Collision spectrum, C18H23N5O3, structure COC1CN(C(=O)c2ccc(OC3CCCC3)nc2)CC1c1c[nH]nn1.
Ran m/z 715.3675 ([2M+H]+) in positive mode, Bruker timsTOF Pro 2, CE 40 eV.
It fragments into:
112.0762   3.6
122.0235   3.1
169.1090   8.4
190.0852   5.4
290.1252   100.0
358.1885   23.5
Ion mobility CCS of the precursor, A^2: 271.2
